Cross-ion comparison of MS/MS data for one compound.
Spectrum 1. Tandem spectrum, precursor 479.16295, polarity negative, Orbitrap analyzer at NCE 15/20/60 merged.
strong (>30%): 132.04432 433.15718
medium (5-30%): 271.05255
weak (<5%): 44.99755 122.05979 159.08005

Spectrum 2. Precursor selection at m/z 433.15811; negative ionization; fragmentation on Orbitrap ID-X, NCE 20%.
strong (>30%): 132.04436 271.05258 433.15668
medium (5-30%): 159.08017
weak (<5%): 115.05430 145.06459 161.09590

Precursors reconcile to 434.1647 from 479.16295 as [M+HCOO]-; 434.1654 from 433.15811 as [M-H]-.
Give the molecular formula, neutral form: C25H26N2O3S. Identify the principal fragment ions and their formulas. from the [M-H]- precursor, 159.08017 C11H11O-, 132.04436 C8H6NO-. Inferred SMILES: O=C(Cc1ccc(NC(=O)C2(c3ccccc3)CCOCC2)cc1)NCc1cccs1.
